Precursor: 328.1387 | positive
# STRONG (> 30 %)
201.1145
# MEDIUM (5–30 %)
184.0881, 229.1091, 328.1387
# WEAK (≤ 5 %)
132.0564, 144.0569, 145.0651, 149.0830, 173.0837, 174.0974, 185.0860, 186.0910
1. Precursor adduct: [M+H]+
2. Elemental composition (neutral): C14H16F3N5O
3. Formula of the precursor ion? C14H17F3N5O+
4. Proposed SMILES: Cc1nnc(N2CCCC2C(=O)NCC(F)(F)F)c(C#N)c1C
5. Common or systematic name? 1-(4-cyano-5,6-dimethylpyridazin-3-yl)-N-(2,2,2-trifluoroethyl)pyrrolidine-2-carboxamide
6. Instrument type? Bruker timsTOF Pro 2
7. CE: stepped 20/40/60 eV
8. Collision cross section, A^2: 170.4
